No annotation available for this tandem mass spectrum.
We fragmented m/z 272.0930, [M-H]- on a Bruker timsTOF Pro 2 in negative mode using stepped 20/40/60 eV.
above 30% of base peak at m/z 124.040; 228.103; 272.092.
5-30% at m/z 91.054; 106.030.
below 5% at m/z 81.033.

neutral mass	273.1001
precursor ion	C15H14NO4-
fragments	228.103 C14H14NO2-, 124.040 C6H6NO2-, 106.030 C6H4NO-, 91.054 C7H7-, 81.033 C5H5O-
neutral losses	CO2 (carbon dioxide) to 228.103
formula	C15H15NO4
rdbe	9
groups	carboxylic acid, amide, benzene ring, furan
smiles	c1(C)occc1C(=O)NCCc1cccc(C(=O)O)c1
